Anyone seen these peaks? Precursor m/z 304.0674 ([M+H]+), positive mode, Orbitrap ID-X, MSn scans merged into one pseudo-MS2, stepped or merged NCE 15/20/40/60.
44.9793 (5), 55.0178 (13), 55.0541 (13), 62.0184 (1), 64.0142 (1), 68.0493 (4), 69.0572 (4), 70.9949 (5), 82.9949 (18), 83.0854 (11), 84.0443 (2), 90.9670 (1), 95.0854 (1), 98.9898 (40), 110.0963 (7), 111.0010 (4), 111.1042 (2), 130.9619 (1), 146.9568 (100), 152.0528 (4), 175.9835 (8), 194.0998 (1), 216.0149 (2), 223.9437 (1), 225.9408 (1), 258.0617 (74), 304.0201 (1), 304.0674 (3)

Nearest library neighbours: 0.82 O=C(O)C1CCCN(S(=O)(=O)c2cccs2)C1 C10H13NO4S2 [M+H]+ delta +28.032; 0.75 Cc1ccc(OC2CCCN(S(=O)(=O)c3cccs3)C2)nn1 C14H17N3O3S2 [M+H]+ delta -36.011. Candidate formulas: C10H17ClF2NO3P (-0.5 ppm), C12H17NO4S2 (+0.7 ppm), C8H13F3N3O4P (+1.8 ppm), C9H15F2NO6S (+4.3 ppm); 26 CHNOPSFCl formulas within 5 ppm. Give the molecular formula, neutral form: C12H17NO4S2. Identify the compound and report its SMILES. CC(C)C1(C(=O)O)CCN(S(=O)(=O)c2cccs2)C1.
